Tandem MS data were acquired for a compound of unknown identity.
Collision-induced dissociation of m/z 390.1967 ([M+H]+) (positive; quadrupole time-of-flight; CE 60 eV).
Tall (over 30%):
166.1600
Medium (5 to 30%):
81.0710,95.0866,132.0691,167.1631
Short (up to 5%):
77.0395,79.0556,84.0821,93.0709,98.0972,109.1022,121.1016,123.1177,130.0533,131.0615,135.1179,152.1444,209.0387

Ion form [M+H]+; neutral M computed as 390.1967 - 1.0073 = 389.1894.
Accurate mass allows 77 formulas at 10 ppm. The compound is C19H27N5O2S (+2.3 ppm, 9 rings plus double bonds).
How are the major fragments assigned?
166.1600 C11H20N+, loss of C8H8N4O2S
121.1016 C9H13+, loss of C10H15N5O2S
95.0866 C7H11+, loss of C12H17N5O2S
93.0709 C7H9+, loss of C12H19N5O2S
81.0710 C6H9+, loss of C13H19N5O2S
Assigned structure C1N(Cc2nnnn2-c2ccc(S(C)(=O)=O)cc2)CCCC12CCCCC2; molecular formula C19H27N5O2S.
